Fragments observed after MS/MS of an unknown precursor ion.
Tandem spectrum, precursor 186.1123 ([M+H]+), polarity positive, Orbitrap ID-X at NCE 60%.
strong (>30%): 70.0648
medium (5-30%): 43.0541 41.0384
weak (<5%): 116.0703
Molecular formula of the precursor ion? C9H16NO3+. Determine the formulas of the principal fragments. 70.0648 C4H8N+; 43.0541 C3H7+; 41.0384 C3H5+. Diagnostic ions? 70.0648 = pyrrolinium (proline/pyrrolidine immonium). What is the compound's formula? C9H15NO3. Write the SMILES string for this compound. CC(C)C(=O)N1CCCC1C(=O)O.
